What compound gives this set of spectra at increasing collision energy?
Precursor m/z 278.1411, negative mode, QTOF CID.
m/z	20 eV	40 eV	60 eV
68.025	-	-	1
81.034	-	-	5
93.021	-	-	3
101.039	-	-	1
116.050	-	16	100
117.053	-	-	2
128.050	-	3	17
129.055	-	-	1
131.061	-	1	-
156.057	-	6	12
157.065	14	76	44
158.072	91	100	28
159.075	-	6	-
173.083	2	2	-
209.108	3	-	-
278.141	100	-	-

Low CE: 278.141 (C16H16N5-) most intense. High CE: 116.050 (C8H6N-) most intense.
Adduct:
[M-H]-
Assign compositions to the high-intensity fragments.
158.072 C9H8N3-, 157.065 C9H7N3-, 156.057 C9H6N3-, 116.050 C8H6N-
Suggest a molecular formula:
C16H17N5
Structure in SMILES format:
Cc1ncccc1CNC(c1ccccc1)c1nnc[nH]1
